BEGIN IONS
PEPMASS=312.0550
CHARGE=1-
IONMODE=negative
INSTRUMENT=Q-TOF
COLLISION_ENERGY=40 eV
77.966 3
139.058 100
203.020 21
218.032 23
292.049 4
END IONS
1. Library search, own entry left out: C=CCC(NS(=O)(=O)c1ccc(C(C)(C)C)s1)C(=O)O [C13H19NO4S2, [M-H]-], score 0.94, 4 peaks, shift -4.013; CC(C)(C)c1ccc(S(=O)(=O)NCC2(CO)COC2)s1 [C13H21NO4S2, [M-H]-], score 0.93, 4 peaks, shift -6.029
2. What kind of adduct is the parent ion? [M-H]-
3. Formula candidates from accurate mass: C11H17F2NO3S2 (+1.5 ppm), C7H13F5N3O3P (+2.6 ppm), C14H8FN5O3 (+3.7 ppm), C8H15F4NO5S (+5.0 ppm), C11H12ClF4N3O (+5.7 ppm); 63 CHNOPSFCl formulas within 10 ppm
4. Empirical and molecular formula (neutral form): C11H17F2NO3S2
5. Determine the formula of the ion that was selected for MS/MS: C11H16F2NO3S2-
6. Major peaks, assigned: 218.032 C8H12NO2S2-, 203.020 C8H11O2S2-, 139.058 C8H11S-
7. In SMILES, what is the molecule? CC(C)(C)c1ccc(S(=O)(=O)NCC(F)(F)CO)s1
